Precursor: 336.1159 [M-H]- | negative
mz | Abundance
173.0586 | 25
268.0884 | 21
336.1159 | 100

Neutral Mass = 337.1227
Formula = C19H16FN3O2
Precursor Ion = C19H15FN3O2-
Smiles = Cc1nc2ccc(NC(=O)C3CC3)cc2c(=O)n1-c1ccc(F)cc1
Instrument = Orbitrap ID-X
Collision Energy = stepped or merged NCE 20/45/60
